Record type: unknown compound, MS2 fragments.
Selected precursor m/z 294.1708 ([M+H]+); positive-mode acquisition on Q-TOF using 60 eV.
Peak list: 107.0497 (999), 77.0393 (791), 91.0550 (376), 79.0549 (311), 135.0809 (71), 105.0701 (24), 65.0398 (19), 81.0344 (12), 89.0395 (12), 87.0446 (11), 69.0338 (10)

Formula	C16H23NO4
Smiles	CCOc1cccc(CNC(=O)C2(OCC)CCOC2)c1
Name	3-ethoxy-N-[(3-ethoxyphenyl)methyl]oxolane-3-carboxamide
